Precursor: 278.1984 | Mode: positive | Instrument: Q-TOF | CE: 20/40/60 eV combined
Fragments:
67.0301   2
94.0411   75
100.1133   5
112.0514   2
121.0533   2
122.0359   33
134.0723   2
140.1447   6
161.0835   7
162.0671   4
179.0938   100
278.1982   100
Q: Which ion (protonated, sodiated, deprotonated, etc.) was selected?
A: [M+H]+
Q: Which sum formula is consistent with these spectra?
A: C14H23N5O
Q: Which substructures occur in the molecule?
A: amide, tertiary amine, aniline nitrogen, piperidine
Q: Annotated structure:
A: CC1CCCN(C(C)CNC(=O)c2nccnc2N)C1
